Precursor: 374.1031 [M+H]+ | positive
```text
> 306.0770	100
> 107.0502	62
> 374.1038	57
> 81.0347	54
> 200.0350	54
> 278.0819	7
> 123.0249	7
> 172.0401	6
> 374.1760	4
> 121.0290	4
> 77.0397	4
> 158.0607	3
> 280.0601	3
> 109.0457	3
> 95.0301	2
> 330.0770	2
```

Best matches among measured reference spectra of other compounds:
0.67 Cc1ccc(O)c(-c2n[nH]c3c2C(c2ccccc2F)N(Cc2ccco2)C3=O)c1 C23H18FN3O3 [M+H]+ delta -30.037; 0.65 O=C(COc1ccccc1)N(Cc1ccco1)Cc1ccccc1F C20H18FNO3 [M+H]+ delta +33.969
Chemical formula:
C22H15NO5
Which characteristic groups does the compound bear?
lactam, phenol, benzene ring, furan
In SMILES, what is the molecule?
N1(Cc2ccco2)C(=O)c2oc3ccccc3c(=O)c2C1c1cccc(O)c1
Which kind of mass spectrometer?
Bruker timsTOF Pro 2
Collision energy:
20/40/60 eV combined
CCS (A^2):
185.4
